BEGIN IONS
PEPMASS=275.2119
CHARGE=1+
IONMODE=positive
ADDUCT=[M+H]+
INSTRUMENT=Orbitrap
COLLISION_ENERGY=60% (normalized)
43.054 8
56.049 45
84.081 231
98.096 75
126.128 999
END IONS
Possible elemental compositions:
C17H26N2O (+0.4 ppm), C14H27FN2O2 (-3.8 ppm)
Provide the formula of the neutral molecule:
C17H26N2O
Structurally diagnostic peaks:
84.081 = tetrahydropyridinium (piperidine type)
Class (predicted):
Organic acids and derivatives > Carboxylic acids and derivatives > Amino acids, peptides, and analogues
Substance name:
Ropivacaine
Elucidated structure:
CCCN1CCCCC1C(=O)Nc1c(C)cccc1C
